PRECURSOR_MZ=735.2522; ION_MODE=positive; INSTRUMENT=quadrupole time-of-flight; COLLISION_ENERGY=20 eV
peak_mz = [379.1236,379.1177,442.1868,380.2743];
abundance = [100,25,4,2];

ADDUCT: [2M+Na]+
FORMULA: C18H20N4O2S
PRECURSOR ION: C36H40N8NaO4S2+
